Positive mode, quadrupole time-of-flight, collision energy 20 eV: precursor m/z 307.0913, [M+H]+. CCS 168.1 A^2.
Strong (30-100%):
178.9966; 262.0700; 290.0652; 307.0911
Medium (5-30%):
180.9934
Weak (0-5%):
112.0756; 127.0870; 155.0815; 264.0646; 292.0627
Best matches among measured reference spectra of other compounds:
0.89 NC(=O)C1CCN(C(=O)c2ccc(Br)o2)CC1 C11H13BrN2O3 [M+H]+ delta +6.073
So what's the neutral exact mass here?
306.0838
What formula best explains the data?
C15H15FN2O2S
What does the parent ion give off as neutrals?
H3N (ammonia) to 290.0652, CH3NO (formamide (or NH3 + CO)) to 262.0700
What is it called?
1-(4-fluoro-1-benzothiophene-2-carbonyl)piperidine-4-carboxamide
Write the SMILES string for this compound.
NC(=O)C1CCN(C(=O)c2cc3c(F)cccc3s2)CC1
